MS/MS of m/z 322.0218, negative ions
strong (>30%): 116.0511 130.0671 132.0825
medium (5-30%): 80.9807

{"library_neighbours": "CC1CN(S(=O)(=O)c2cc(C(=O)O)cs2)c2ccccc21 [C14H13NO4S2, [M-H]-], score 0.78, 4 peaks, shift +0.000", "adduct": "[M-H]-", "formula": "C14H13NO4S2", "fragments": "132.0825 C9H10N-; 130.0671 C9H8N-; 116.0511 C8H6N-; 80.9807 C4HS-", "rdbe": "9", "groups": "carboxylic acid, aniline nitrogen, sulfonamide, benzene ring, thiophene", "smiles": "CC1Cc2ccccc2N1S(=O)(=O)c1cc(C(=O)O)cs1", "instrument": "Bruker timsTOF Pro 2", "collision_energy": "60 eV", "ccs": "173.2"}
